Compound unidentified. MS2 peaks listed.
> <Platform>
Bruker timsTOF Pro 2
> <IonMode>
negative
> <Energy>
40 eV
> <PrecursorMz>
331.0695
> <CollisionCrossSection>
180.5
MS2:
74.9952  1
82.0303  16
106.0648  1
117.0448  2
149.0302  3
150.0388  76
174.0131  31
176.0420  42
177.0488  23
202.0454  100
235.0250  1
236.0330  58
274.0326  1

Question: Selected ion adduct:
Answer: [M-H]-
Question: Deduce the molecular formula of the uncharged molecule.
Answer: C15H16N4OS2
Question: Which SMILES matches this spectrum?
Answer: Cc1cc(CSc2nc(N)c3c4c(sc3n2)CCCC4)no1
